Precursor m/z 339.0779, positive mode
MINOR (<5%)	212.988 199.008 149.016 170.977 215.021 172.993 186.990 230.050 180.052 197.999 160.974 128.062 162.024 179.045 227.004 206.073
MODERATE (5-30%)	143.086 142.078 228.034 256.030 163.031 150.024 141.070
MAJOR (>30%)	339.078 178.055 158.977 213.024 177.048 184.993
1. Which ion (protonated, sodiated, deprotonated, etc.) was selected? [M+H]+
2. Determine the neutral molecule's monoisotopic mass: 338.0701
3. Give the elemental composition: C15H16Cl2N4O
4. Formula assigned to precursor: C15H17Cl2N4O+
5. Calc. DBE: 9
6. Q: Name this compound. 4-(2,6-dichlorophenyl)-1-(1-methyl-1H-1,2,3-triazole-5-carbonyl)piperidine
7. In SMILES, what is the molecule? Cn1nncc1C(=O)N1CCC(c2c(Cl)cccc2Cl)CC1
8. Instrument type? Bruker timsTOF Pro 2
9. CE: 40 eV
10. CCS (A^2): 180.4
